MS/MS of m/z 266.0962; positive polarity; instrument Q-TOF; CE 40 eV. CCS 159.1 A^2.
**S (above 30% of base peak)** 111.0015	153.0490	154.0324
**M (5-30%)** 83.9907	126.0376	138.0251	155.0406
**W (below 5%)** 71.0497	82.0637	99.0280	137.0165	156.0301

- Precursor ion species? [M+H-NH3]+
- Elemental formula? C12H18N4O2S
- Which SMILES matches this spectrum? CC(C)c1nc(C(=O)NC2CCN(C(N)=O)C2)cs1
